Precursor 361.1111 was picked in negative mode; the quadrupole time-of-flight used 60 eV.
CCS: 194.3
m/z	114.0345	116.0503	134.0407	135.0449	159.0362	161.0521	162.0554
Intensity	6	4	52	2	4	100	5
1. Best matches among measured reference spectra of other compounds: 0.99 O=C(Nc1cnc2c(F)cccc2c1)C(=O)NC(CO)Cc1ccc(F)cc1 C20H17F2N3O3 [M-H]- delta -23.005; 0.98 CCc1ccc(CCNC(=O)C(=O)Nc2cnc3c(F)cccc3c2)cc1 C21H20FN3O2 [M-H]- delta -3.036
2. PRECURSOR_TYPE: [M-H]-
3. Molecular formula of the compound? C20H15FN4O2
4. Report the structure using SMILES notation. N#Cc1ccc(CCNC(=O)C(=O)Nc2cnc3c(F)cccc3c2)cc1
5. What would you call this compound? N'-[2-(4-cyanophenyl)ethyl]-N-(8-fluoroquinolin-3-yl)ethanediamide
